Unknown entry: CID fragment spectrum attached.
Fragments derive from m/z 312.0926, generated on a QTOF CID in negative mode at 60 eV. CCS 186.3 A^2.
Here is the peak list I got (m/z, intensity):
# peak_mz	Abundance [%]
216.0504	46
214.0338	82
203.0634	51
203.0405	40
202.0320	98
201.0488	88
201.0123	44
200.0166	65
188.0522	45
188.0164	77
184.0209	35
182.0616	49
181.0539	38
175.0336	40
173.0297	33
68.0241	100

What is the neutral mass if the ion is [M-H]-? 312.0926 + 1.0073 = 313.0999 Da.
formula_candidates=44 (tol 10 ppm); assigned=C15H15N5OS; error=+0.5 ppm; rdbe=11
My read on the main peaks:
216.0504 C12H10NOS-, loss of C3H4N4
214.0338 C12H8NOS-, loss of C3H6N4
203.0634 C11H11N2S-, loss of C4H3N3O
202.0320 C11H8NOS-, loss of C4H6N4
201.0488 C11H9N2S-, loss of C4H5N3O
201.0123 C10H5N2OS-, loss of C5H9N3
200.0166 C11H6NOS-, loss of C4H8N4
188.0164 C10H6NOS-, loss of C5H8N4
68.0241 C2H2N3-, loss of C13H12N2OS
Our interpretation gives N-{6H,7H,8H,9H-naphtho[1,2-d][1,3]thiazol-2-yl}-2-(1H-1,2,4-triazol-1-yl)acetamide (C15H15N5OS): O=C(Cn1cncn1)Nc1nc2c3c(ccc2s1)CCCC3
